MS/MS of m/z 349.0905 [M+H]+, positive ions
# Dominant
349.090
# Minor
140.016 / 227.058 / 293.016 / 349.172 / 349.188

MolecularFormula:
C16H11F3N4O2
List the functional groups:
amide, benzene ring, pyridine, trifluoromethyl
Structure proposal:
n1c(-c2ccc(C)nc2)noc1-c1ccccc1NC(=O)C(F)(F)F
MS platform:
Orbitrap ID-X
Collision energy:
NCE 20
